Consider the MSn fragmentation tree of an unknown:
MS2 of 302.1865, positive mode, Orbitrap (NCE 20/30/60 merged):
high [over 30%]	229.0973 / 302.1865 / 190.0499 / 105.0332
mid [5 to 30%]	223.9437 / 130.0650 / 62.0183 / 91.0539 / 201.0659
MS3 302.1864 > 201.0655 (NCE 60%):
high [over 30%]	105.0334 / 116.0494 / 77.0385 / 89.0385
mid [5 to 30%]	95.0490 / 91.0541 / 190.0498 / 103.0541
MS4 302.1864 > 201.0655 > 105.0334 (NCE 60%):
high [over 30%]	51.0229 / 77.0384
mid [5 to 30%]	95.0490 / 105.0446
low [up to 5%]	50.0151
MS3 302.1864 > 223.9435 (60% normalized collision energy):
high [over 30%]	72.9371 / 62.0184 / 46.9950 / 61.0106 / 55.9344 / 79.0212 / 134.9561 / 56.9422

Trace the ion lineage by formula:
C17H24N3O2+ -(C6H15N)-> C11H9N2O2+
ADDUCT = [M+H]+
FORMULA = C17H23N3O2
SMILES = CCN(CC)CCCNC(=O)c1cc(-c2ccccc2)on1
